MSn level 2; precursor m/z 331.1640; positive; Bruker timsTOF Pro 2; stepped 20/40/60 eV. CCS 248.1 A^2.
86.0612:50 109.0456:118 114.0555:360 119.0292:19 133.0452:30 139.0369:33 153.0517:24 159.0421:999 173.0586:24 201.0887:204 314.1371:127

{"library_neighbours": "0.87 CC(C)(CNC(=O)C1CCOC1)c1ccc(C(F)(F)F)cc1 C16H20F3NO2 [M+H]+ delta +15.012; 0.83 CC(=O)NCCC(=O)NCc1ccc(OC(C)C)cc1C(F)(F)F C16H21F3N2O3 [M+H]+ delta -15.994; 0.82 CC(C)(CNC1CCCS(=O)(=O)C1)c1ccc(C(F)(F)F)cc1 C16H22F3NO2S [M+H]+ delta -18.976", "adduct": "[M+H]+", "formula": "C16H21F3N2O2", "fragments": "314.1371 C16H19F3NO2+; 201.0887 C11H12F3+; 159.0421 C8H6F3+; 114.0555 C5H8NO2+; 86.0612 C4H8NO+", "smiles": "CC(CC(N)=O)C(=O)NC(c1cccc(C(F)(F)F)c1)C(C)C", "name": "2-methyl-N-{2-methyl-1-[3-(trifluoromethyl)phenyl]propyl}butanediamide"}
